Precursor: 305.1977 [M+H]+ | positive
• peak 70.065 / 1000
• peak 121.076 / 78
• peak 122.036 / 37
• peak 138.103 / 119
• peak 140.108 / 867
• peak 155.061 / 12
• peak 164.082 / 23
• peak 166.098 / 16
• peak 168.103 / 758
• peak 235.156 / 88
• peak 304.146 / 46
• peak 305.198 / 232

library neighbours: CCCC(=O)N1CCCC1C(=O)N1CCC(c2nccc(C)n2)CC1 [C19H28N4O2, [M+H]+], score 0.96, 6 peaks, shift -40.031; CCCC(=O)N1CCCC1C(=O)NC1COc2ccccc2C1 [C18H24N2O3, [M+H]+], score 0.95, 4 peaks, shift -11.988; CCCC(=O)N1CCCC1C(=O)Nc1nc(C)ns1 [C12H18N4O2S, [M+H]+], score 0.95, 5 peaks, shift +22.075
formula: C16H24N4O2
fragments: 168.103 C9H14NO2+; 140.108 C8H14NO+; 70.065 C4H8N+
smiles: CC(C)C(=O)N1CCCC1C(=O)Nc1cnn2c1CCCC2
instrument: Bruker timsTOF Pro 2
collision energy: 20/40/60 eV combined
ccs: 177.0
